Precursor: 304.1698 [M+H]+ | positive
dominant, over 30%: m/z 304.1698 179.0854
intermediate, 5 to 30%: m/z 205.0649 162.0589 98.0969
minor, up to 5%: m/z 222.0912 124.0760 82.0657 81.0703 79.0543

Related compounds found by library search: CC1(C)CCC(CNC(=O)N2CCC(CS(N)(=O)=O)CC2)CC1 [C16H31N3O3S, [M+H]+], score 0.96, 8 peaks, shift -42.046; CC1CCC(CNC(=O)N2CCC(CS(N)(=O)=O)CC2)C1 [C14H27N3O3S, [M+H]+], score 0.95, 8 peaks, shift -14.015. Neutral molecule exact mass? 303.1617. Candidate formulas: C13H22F5NO (+1.2 ppm), C13H25N3O3S (+2.8 ppm), C9H24F2N5O2P (-3.4 ppm), C16H21F4N (+5.0 ppm), C13H25F4NS (-6.1 ppm); 19 CHNOPSFCl formulas within 10 ppm. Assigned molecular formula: C13H25N3O3S. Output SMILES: O=S(N)(=O)CC1CCN(C(=O)NC2CCC(C)C2)CC1. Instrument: Bruker timsTOF Pro 2. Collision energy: 20/40/60 eV combined. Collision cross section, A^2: 169.6.
